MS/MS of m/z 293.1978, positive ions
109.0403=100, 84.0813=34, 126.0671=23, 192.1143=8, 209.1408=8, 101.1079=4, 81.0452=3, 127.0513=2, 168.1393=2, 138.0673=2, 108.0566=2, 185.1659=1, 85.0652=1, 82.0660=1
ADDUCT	[M+H]+
NEUTRAL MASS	292.1899
CANDIDATE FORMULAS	C15H24N4O2 (+2.0 ppm), C13H29N2O3P (-3.6 ppm), C15H32OS2 (+3.6 ppm), C10H25ClN8 (+5.0 ppm), C14H28O6 (+6.6 ppm); 10 CHNOPSFCl formulas within 10 ppm
FORMULA	C15H24N4O2
RDBE	6
SMILES	N(C(=O)c1c[nH]c(C)n1)C1CCN(C(=O)CC(C)C)CC1
INSTRUMENT	Bruker timsTOF Pro 2
COLLISION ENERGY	40 eV
CCS	170.0
